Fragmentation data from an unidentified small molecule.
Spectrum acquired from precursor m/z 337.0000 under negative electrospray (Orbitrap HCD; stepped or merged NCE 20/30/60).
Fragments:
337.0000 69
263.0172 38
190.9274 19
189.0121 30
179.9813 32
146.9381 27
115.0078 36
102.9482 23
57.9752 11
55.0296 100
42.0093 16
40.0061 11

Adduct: [M-H]-. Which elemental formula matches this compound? C11H10N6OS3. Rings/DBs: 10. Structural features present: amide; thioether; thiophene; thiazole. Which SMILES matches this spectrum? Cn1nnnc1SCC(=O)Nc1nc(-c2cccs2)cs1.
